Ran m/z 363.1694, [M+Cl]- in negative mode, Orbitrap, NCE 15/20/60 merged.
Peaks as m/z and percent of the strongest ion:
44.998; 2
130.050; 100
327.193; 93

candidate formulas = C16H28N2O5 (+0.5 ppm), C14H30F2N2O2S (+1.2 ppm), C9H28N8O3S (-1.6 ppm), C11H29ClN6O3 (+3.1 ppm); 14 CHNOPSFCl formulas within 5 ppm
formula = C16H28N2O5
groups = carboxylic acid; urea; morpholine
smiles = C1C(C(=O)O)OCCN1C(=O)NC1CC(OCCCC)C1(C)C
